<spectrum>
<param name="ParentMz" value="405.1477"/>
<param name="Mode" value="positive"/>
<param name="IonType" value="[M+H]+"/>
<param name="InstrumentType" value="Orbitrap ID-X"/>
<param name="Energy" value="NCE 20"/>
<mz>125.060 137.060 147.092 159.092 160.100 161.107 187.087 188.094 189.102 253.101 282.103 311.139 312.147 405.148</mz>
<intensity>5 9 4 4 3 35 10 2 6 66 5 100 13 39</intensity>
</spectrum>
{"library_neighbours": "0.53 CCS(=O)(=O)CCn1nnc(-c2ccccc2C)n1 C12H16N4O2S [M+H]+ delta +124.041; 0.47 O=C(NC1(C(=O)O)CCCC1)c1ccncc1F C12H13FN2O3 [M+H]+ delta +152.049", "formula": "C20H24N2O5S", "precursor_ion": "C20H25N2O5S+", "fragments": "311.139 C18H19N2O3+, 253.101 C12H17N2O2S+, 161.107 C10H13N2+", "groups": "amide, methoxy, aniline nitrogen, sulfonamide, benzene ring", "smiles": "CCS(=O)(=O)N1CCCc2cc(NC(=O)COc3ccccc3OC)ccc21"}
